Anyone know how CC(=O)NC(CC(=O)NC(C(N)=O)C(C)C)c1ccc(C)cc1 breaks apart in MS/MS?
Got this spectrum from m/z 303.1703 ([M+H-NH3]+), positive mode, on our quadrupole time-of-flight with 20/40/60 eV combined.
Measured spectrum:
1) moz: 91.0548, intensity: 9, ann: C7H7+
2) moz: 93.0710, intensity: 12, ann: C7H9+
3) moz: 115.0544, intensity: 18, ann: C9H7+
4) moz: 117.0700, intensity: 23, ann: C9H9+
5) moz: 120.0811, intensity: 70, ann: C8H10N+
6) moz: 145.0654, intensity: 100, ann: C10H9O+
7) moz: 162.0919, intensity: 35, ann: C10H12NO+
8) moz: 204.1023, intensity: 28, ann: C12H14NO2+
9) moz: 216.1383, intensity: 11, ann: C14H18NO+
10) moz: 244.1342, intensity: 14, ann: C15H18NO2+
CCS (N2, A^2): 183.0
